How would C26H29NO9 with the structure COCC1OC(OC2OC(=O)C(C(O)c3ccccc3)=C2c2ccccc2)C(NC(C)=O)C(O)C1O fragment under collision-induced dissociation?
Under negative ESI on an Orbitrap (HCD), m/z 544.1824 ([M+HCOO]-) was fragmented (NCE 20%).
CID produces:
above 30% of base peak	263.070 [C17H11O3-], 100.040 [C4H6NO2-]
5-30%	160.061 [C6H10NO4-]
below 5%	234.097 [C9H16NO6-], 191.086 [C15H11-], 59.014 [C2H3O2-]
